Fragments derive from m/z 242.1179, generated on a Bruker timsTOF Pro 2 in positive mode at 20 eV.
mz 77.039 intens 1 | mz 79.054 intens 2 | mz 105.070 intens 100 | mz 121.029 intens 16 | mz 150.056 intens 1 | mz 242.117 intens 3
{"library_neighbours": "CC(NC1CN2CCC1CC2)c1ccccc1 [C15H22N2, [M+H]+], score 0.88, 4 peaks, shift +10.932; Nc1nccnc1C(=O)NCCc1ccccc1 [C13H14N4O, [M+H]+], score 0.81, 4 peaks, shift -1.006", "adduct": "[M+H]+", "candidate_formulas": "C6H17FN5O2P (+1.0 ppm), C15H15NO2 (+1.4 ppm), C7H19N3O4S (+4.1 ppm), C9H17F2NO4 (-8.0 ppm); 14 CHNOPSFCl formulas within 10 ppm", "formula": "C15H15NO2", "rdbe": "9", "groups": "amide; phenol; benzene ring", "smiles": "Cc1ccc(CNC(=O)c2cccc(O)c2)cc1"}
